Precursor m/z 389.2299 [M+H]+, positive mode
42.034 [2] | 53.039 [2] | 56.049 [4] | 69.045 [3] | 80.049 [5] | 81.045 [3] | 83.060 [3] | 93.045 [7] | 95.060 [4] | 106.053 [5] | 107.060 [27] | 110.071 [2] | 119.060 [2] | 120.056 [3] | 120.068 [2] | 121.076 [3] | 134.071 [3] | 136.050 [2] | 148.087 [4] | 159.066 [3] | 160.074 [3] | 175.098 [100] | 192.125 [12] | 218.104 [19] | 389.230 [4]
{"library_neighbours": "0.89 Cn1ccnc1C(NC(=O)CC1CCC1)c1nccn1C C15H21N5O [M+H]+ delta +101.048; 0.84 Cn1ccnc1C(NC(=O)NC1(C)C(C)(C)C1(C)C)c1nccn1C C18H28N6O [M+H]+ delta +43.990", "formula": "C19H28N6O3", "fragments": "218.104 C10H12N5O+; 192.125 C9H14N5+; 175.098 C9H11N4+; 93.045 C5H5N2+; 80.049 C5H6N+", "smiles": "CC(NC(=O)NC(c1nccn1C)c1nccn1C)C1CC(C(=O)O)C1(C)C", "instrument": "Orbitrap ID-X, MSn scans merged into one pseudo-MS2", "collision_energy": "stepped or merged NCE 20/30/40/60"}
